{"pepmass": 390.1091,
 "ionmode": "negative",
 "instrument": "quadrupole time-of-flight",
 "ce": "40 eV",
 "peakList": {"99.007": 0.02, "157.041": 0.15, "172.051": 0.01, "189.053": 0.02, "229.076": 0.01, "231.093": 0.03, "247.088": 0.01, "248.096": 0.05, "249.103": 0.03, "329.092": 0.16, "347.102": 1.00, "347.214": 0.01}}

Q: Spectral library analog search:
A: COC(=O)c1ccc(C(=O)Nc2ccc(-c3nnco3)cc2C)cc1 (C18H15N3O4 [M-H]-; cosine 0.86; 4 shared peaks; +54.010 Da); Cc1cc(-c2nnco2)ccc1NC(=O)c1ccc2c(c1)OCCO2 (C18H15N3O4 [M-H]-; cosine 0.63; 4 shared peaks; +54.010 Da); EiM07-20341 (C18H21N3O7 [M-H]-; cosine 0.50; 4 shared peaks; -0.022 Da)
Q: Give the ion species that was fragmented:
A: [M-H]-
Q: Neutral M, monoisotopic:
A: 391.1144
Q: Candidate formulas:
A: C10H18F4N7O3P (+4.8 ppm), C19H16F3N3O3 (+5.1 ppm), C20H22ClNO5 (-5.8 ppm); 141 CHNOPSFCl formulas within 10 ppm
Q: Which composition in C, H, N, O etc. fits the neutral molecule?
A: C19H16F3N3O3
Q: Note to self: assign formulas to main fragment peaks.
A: 157.041 C9H5N2O-
Q: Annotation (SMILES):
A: Cc1cc(-c2nnco2)ccc1NC(=O)c1ccc(COCC(F)(F)F)cc1
